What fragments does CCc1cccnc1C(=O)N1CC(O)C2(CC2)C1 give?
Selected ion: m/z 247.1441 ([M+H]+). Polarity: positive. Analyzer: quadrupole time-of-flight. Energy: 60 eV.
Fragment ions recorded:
m/z | relative abundance | Ion
:--- | :--- | :---
77.039 | 573 | C6H5+
78.034 | 714 | C5H4N+
79.055 | 156 | C6H7+
80.050 | 132 | C5H6N+
104.050 | 26 | C7H6N+
106.066 | 999 | C7H8N+
